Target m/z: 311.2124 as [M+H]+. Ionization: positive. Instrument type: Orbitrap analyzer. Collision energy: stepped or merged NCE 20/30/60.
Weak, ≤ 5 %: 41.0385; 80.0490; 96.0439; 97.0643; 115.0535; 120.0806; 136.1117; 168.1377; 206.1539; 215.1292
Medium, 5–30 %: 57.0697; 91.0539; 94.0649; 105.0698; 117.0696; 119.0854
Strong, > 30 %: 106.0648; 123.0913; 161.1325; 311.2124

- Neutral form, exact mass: 310.2045
- Deduce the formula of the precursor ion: C20H27N2O+
- Top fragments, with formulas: 161.1325 C12H17+, 123.0913 C7H11N2+, 106.0648 C7H8N+
- What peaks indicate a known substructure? 91.0539 = benzyl/tropylium; 57.0697 = butyl cation
- Suggest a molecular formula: C20H26N2O
- Functional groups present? amide; benzene ring; pyridine
- Structural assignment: CC(C)Cc1ccc(C(C)C(=O)NCCc2ccccn2)cc1
